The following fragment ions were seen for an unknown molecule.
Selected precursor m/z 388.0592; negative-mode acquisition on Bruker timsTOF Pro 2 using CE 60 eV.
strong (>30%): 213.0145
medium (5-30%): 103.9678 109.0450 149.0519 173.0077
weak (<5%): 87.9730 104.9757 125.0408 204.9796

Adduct [M-H]- -> M = 388.0592 + 1.0073 = 389.0665 Da
Mass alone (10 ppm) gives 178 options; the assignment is C18H16FN3O2S2, error -0.8 ppm, RDBE 12.
Taking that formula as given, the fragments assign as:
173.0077 C7H6FO2S-, loss of C11H9N3S
109.0450 C7H6F-, loss of C11H9N3O2S2
Substructures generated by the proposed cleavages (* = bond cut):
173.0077 *S(=O)(=O)c1ccc(F)c(C)c1
109.0450 *c1ccc(F)c(C)c1
The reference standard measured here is 4-fluoro-3-methyl-N-[5-(1-phenylcyclopropyl)-1,3,4-thiadiazol-2-yl]benzene-1-sulfonamide, C18H16FN3O2S2, c1(F)ccc(S(=O)(=O)Nc2nnc(C3(c4ccccc4)CC3)s2)cc1C.
